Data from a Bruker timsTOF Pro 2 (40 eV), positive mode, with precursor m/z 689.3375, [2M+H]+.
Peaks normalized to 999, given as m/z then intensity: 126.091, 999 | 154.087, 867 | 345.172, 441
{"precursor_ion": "C36H43F2N8O4+", "fragments": "345.172 C18H22FN4O2+; 154.087 C8H12NO2+; 126.091 C7H12NO+", "formula": "C18H21FN4O2", "rdbe": "10", "groups": "amide, lactam, benzene ring, pyrazole, aryl fluoride", "smiles": "CCC(C(=O)Nc1ccc(-n2cc(C)cn2)c(F)c1)N1CCCC1=O"}
